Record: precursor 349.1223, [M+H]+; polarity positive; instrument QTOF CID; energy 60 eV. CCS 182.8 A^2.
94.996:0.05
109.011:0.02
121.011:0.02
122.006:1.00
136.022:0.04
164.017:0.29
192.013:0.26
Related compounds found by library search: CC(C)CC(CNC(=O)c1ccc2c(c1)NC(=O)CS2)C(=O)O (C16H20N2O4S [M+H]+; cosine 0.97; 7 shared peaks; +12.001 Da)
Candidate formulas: C17H20N2O4S (+1.9 ppm), C13H20N2O9 (-5.3 ppm), C17H20F4OS (-6.0 ppm), C17H23ClF2OS (+6.9 ppm), C14H16N6O5 (-9.2 ppm); 91 CHNOPSFCl formulas within 10 ppm
What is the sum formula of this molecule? C17H20N2O4S
What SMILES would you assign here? O=C(O)CCC1CCCCN1C(=O)c1ccc2c(c1)NC(=O)CS2
